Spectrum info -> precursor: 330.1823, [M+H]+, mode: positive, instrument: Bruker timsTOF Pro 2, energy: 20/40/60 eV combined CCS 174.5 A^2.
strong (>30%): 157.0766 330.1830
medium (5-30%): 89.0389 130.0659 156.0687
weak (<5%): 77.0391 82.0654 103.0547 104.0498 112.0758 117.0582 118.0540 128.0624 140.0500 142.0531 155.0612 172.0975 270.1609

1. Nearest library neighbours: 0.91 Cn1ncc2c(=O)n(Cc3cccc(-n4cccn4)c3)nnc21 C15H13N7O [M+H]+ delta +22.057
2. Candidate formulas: C11H29ClN5O2P (+0.9 ppm), C11H23N9OS (+1.2 ppm), C18H23N3O3 (+3.3 ppm), C13H29F2N3S2 (-6.3 ppm); 35 CHNOPSFCl formulas within 10 ppm
3. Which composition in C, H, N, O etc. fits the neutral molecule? C18H23N3O3
4. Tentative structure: COC(=O)C(O)C1CCN(Cc2cccc(-n3cccn3)c2)CC1
